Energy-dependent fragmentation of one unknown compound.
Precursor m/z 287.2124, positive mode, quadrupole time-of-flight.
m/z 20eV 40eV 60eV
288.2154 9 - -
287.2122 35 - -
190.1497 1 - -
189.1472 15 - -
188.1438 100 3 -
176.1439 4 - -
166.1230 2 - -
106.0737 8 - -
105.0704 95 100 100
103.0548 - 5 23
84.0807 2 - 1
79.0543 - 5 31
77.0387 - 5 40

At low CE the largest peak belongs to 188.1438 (C13H18N+); by high CE, 105.0704 (C8H9+) is largest.
Adduct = [M+H]+
Formula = C18H26N2O
Smiles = Cc1ccccc1CNC1(C(=O)NCC2CC2)CCCC1
Name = N-(cyclopropylmethyl)-1-{[(2-methylphenyl)methyl]amino}cyclopentane-1-carboxamide
